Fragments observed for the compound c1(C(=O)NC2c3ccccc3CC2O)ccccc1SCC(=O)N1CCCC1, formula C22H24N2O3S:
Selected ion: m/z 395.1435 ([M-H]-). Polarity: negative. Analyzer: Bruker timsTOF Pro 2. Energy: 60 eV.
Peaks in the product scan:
#M/Z|relative abundance
91.0547|0.031
108.0060|0.291
109.0119|0.294
112.0787|0.312
119.0505|0.048
121.0099|0.160
128.0546|0.097
130.0657|0.035
134.0059|0.207
144.0452|0.348
146.0202|0.030
146.0608|0.340
148.0002|0.052
149.0069|1.000
150.0029|0.365
246.0587|0.242
Ion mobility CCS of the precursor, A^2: 193.6
